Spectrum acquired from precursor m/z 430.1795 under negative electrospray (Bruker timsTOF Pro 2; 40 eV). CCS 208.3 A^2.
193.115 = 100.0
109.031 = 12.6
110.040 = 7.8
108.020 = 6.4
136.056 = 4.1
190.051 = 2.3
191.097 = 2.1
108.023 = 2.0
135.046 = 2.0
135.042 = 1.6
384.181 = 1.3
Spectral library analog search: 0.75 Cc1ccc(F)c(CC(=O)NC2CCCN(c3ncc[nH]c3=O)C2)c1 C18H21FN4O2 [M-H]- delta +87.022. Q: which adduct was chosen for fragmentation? [M+HCOO]-. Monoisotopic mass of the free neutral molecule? 385.1802. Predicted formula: C21H24FN3O3. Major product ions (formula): 193.115 C11H14FN2-, 136.056 C8H7FN-, 110.040 C6H5FN-. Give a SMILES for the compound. N(c1ccc(F)cc1)C1CCN(C(=O)NCC2COc3ccccc3O2)CC1. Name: N-[(2,3-dihydro-1,4-benzodioxin-2-yl)methyl]-4-[(4-fluorophenyl)amino]piperidine-1-carboxamide.
